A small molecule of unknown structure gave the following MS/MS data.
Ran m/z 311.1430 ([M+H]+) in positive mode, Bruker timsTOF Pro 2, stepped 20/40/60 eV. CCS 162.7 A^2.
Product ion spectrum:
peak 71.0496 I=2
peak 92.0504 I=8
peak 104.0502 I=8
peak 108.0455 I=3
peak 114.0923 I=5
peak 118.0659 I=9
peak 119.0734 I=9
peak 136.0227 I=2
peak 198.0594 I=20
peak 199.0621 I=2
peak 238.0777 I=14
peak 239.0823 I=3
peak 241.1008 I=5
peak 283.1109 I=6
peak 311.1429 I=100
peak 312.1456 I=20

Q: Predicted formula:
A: C15H22N2O3S
Q: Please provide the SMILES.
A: CS(=O)(=O)c1ccccc1N1CCN(C2CCOC2)CC1
